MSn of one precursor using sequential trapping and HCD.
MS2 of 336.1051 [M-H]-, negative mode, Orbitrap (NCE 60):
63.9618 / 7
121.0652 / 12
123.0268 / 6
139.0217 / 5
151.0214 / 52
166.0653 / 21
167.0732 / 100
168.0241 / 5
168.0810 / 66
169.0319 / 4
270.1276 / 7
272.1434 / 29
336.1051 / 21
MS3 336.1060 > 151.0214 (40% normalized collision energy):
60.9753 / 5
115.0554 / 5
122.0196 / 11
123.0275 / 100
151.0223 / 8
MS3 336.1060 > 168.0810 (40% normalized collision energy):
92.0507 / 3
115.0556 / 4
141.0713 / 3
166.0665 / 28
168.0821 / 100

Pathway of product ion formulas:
C20H18NO2S- -(C12H11NO)-> C8H7OS-
C20H18NO2S- -(C8H8O2S)-> C12H10N-
What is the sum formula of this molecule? C20H19NO2S
Report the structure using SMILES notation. Cc1ccc(S(=O)(=O)Nc2ccc(-c3ccccc3)cc2)c(C)c1
